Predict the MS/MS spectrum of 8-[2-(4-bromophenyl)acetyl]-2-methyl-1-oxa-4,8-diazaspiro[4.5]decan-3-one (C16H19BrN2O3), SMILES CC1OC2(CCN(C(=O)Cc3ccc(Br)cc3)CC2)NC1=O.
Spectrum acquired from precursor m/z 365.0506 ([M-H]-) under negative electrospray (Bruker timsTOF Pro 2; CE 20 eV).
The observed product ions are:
m/z: 108.0454 Int.: 127;
m/z: 140.0716 Int.: 519;
m/z: 152.0704 Int.: 262;
m/z: 169.0983 Int.: 840;
m/z: 194.9445 Int.: 156;
m/z: 211.9723 Int.: 203;
m/z: 321.0238 Int.: 76;
m/z: 365.0505 Int.: 999
CCS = 186.7
